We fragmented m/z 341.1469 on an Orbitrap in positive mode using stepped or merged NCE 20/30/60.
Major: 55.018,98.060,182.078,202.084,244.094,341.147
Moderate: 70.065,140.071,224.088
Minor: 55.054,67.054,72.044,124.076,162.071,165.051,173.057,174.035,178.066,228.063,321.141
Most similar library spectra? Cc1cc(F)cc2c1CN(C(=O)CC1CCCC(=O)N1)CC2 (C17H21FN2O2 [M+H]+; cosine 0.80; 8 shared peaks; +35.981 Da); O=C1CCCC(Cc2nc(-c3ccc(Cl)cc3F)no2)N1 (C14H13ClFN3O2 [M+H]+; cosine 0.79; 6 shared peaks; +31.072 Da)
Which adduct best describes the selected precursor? [M+H]+
Neutral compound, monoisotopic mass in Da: 340.1399
Write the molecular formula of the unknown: C17H19F3N2O2
Formula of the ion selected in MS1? C17H20F3N2O2+
Tentative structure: O=C1CCCC(CC(=O)N2CCc3cccc(C(F)(F)F)c3C2)N1
